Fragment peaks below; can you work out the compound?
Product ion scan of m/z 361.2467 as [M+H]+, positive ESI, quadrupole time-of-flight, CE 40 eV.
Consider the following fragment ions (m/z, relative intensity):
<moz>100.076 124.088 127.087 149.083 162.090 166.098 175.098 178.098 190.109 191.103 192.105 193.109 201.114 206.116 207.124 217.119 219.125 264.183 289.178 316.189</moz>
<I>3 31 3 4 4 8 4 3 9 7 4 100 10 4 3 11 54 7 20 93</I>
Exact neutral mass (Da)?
360.2386
Note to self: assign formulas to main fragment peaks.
316.189 C15H22N7O+; 219.125 C11H15N4O+; 217.119 C10H13N6+; 193.109 C9H13N4O+; 124.088 C6H10N3+
Peak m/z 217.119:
C10H13N6+
Parent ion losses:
C2H7N (dimethylamine or ethylamine) to 316.189
Composition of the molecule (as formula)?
C17H28N8O
What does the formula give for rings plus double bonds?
8
Functional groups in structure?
alcohol; tertiary amine; aniline nitrogen; pyrrolidine; pyrazole; pyrimidine
What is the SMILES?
c1nc(NCCNc2ccn(C)n2)cc(N2CC(O)CC2CN(C)C)n1
